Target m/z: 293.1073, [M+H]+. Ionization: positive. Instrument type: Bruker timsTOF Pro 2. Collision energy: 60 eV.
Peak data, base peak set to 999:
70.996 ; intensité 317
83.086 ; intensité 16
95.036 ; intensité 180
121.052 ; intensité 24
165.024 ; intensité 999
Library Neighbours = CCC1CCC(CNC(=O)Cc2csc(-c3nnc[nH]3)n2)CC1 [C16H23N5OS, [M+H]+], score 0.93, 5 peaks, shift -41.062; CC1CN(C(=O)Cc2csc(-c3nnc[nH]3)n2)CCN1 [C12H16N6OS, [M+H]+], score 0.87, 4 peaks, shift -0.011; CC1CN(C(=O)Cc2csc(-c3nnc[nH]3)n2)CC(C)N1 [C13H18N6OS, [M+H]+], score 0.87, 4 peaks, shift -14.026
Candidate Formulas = C9H19ClF2N2O4 (-0.4 ppm), C13H16N4O2S (+2.1 ppm), C12H20O6S (+6.7 ppm); 39 CHNOPSFCl formulas within 10 ppm
Formula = C13H16N4O2S
Precursor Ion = C13H17N4O2S+
Smiles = O=C(Cc1csc(-c2nnc[nH]2)n1)OC1CCCCC1
